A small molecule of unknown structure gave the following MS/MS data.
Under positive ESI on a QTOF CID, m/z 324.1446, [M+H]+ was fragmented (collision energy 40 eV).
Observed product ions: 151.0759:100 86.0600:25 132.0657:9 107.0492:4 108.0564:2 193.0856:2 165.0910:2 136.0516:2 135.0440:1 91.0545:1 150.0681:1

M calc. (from [M+H]+): 324.1446 - 1.0073 = 323.1373 Da
35 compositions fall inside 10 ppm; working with C16H21NO6 (+1.3 ppm; RDBE 7).
Given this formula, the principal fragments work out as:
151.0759 C9H11O2+, loss of C7H11NO4
132.0657 C5H10NO3+, loss of C11H12O3
107.0492 C7H7O+, loss of C9H15NO5; hydroxybenzyl
86.0600 C4H8NO+, loss of C12H14O5
For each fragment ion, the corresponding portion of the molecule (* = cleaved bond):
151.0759 *Cc1ccc(OC)c(OC)c1
132.0657 *N1CCOCC1C(=O)O
86.0600 *C1COCCN1*
The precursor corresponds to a C16H21NO6 species with structure COc1ccc(CCC(=O)N2CCOCC2C(=O)O)cc1OC.
Isomers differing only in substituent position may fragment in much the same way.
